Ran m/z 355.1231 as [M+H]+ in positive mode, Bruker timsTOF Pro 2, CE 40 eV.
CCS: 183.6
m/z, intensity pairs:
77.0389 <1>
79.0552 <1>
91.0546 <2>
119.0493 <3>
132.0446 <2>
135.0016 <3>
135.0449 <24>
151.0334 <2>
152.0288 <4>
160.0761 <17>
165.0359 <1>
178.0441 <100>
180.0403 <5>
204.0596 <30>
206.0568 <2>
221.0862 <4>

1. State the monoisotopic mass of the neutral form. 354.1150
2. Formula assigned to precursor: C18H19N4O2S+
3. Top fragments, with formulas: 204.0596 C10H10N3S+; 178.0441 C8H8N3S+; 135.0449 C8H7O2+
4. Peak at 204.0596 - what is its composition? C10H10N3S+
5. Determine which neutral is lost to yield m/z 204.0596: C8H9NO2
6. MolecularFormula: C18H18N4O2S
7. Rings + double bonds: 12
8. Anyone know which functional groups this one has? carboxylic acid; tertiary amine; aniline nitrogen; benzene ring; piperazine; thiophene; pyrimidine
9. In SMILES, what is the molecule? O=C(O)c1ccccc1CN1CCN(c2ncnc3sccc23)CC1
